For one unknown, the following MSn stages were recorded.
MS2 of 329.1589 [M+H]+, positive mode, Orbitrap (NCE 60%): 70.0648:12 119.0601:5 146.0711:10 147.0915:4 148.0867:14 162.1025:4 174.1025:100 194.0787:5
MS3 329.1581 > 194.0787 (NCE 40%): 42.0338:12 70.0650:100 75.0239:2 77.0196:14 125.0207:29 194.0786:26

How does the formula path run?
C15H20F3N4O+ -(C7H9N3)-> C8H11F3NO+
- Give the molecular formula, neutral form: C15H19F3N4O
- Best-matching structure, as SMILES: CN(C(=O)CCC(F)(F)F)C1CN(c2cc3c(nn2)CCC3)C1
